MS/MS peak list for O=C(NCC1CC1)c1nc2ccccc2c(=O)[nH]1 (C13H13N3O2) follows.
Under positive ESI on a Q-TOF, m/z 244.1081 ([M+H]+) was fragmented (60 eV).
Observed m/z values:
Ion m/z	90.0348	92.0392	92.0497	102.0346	117.0458	130.0304	145.0410
int	100	2	2	7	28	2	46
